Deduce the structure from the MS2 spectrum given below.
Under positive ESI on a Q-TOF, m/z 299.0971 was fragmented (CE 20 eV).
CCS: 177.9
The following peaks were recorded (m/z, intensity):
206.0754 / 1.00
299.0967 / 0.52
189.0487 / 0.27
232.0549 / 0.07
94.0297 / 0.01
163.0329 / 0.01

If [M+H]+ is correct, the neutral compound is 299.0971 - 1.0073 = 298.0898 Da.
formula_candidates=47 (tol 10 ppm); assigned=C15H14N4OS; error=+3.3 ppm; rdbe=11
Assigned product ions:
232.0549 C11H10N3OS+, loss of C4H5N
206.0754 C10H12N3S+, loss of C5H3NO
189.0487 C10H9N2S+, loss of C5H6N2O
Answer: N-{1-[4-(pyridin-3-yl)-1,3-thiazol-2-yl]ethyl}-1H-pyrrole-2-carboxamide; C15H14N4OS; CC(NC(=O)c1ccc[nH]1)c1nc(-c2cccnc2)cs1
